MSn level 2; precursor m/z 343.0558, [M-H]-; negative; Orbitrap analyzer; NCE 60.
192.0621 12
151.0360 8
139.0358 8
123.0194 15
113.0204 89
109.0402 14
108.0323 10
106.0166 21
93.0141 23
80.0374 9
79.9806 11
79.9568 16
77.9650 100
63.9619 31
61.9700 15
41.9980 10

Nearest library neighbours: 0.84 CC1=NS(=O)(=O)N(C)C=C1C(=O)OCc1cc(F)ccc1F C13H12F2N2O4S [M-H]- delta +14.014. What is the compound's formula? C14H14F2N2O4S. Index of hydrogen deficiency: 8. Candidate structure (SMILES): O(Cc1cc(F)cc(F)c1)C(=O)C1=CN(CC)S(=O)(=O)N=C1C. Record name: 3,5-DIFLUOROBENZYL 2-ETHYL-5-METHYL-2H-1,2,6-THIADIAZINE-4-CARBOXYLATE 1,1-DIOXIDE.
